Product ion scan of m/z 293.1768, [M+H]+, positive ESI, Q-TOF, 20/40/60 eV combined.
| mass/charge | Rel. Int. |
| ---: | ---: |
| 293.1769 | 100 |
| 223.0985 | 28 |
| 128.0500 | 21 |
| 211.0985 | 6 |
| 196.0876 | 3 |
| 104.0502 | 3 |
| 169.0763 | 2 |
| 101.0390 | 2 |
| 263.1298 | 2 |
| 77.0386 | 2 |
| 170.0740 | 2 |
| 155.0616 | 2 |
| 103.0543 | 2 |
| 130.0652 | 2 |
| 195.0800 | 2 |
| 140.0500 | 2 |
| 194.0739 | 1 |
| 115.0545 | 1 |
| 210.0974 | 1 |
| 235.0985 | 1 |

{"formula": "C18H20N4", "smiles": "CCC1CCN(c2cc(-c3ccccc3)nc3ccnn23)C1"}
